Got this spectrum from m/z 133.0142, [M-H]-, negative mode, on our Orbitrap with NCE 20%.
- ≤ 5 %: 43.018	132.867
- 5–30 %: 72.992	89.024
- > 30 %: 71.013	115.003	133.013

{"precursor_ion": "C4H5O5-", "fragments": "115.003 C4H3O4-, 89.024 C3H5O3-, 72.992 C2HO3-, 71.013 C3H3O2-, 43.018 C2H3O-", "neutral_losses": "H2O (water) to 115.003, CO2 (carbon dioxide) to 89.024, C2H4O2 (acetic acid) to 72.992", "formula": "C4H6O5", "smiles": "O=C(O)CC(O)C(=O)O", "name": "malic acid"}
